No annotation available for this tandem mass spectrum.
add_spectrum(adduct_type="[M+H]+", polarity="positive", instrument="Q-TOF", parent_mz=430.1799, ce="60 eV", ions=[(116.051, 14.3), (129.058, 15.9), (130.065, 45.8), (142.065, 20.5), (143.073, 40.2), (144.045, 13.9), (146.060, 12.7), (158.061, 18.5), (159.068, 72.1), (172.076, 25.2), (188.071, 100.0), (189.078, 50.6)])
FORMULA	C22H27N3O4S
NAME	N,N-dimethyl-4-(morpholin-4-yl)-3-(1,2,3,4-tetrahydroquinoline-1-carbonyl)benzene-1-sulfonamide
SMILES	c12ccccc1N(C(=O)c1cc(S(=O)(=O)N(C)C)ccc1N1CCOCC1)CCC2
